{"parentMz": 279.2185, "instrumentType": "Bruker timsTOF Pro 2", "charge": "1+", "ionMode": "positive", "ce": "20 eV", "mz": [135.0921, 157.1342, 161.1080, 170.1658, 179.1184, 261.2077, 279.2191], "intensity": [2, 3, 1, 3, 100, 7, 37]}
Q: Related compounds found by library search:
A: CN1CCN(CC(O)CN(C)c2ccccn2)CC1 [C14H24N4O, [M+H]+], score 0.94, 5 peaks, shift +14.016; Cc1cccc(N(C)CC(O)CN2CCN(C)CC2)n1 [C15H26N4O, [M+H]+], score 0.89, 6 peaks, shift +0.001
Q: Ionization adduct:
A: [M+H]+
Q: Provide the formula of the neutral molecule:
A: C15H26N4O
Q: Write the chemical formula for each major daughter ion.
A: 261.2077 C15H25N4+, 179.1184 C10H15N2O+, 170.1658 C9H20N3+, 157.1342 C8H17N2O+
Q: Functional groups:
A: alcohol, tertiary amine, pyridine, piperazine
Q: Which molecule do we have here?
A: 1-[methyl(4-methylpyridin-2-yl)amino]-3-(4-methylpiperazin-1-yl)propan-2-ol
Q: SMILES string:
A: Cc1ccnc(N(C)CC(O)CN2CCN(C)CC2)c1
